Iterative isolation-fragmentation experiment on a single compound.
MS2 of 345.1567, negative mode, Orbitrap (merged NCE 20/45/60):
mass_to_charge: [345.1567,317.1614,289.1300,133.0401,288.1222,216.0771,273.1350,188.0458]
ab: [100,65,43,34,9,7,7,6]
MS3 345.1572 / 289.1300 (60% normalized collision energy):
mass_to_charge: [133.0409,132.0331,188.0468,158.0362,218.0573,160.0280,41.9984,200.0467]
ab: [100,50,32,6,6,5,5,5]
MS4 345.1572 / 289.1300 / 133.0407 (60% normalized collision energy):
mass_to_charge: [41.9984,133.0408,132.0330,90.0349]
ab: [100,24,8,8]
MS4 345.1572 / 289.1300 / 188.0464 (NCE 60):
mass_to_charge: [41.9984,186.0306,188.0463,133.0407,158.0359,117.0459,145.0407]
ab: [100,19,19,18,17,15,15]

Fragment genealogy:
C17H21N4O4-, minus C3H4O gives C14H17N4O3-, minus C7H12N2O2 gives C7H5N2O-
C17H21N4O4-, minus C3H4O gives C14H17N4O3-, minus C5H11NO gives C9H6N3O2-
- How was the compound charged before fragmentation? [M-H]-
- Chemical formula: C17H22N4O4
- 2D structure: CCn1c(=O)c(=O)[nH]c2cc(C(=O)NCC3CN(C)CCO3)ccc21
